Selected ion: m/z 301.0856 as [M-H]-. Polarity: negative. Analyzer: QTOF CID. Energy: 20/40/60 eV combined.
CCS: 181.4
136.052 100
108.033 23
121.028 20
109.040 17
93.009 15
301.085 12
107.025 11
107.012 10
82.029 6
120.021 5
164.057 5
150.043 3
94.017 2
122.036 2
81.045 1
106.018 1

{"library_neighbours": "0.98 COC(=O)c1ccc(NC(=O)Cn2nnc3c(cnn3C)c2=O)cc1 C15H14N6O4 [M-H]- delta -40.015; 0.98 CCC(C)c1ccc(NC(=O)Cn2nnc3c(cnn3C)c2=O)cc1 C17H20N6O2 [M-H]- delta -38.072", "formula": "C13H11FN6O2", "fragments": "164.057 C6H6N5O-", "smiles": "Cn1ncc2c(=O)n(CC(=O)Nc3cccc(F)c3)nnc21", "name": "N-(3-fluorophenyl)-2-{7-methyl-4-oxo-3H,4H,7H-pyrazolo[3,4-d][1,2,3]triazin-3-yl}acetamide"}
